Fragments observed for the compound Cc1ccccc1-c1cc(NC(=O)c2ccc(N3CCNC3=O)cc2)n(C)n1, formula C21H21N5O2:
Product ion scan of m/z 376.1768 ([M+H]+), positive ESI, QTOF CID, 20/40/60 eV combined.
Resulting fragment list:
Major, over 30%: [189.067, 376.178]
Moderate, 5 to 30%: [105.058, 161.071, 188.119]
Minor, up to 5%: [91.055, 118.065]
